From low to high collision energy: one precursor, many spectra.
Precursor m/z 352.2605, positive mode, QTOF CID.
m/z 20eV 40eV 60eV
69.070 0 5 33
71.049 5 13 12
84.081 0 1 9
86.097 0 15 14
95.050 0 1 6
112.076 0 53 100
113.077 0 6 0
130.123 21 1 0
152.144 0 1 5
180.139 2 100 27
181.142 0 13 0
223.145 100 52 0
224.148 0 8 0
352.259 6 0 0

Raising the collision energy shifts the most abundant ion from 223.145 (C12H19N2O2+) to 112.076 (C6H10NO+).
adduct: [M+H]+
formula: C19H33N3O3
smiles: CC(C)OC1(C)CC1NC(=O)NC1CCC(C(=O)N2CCCCC2)C1
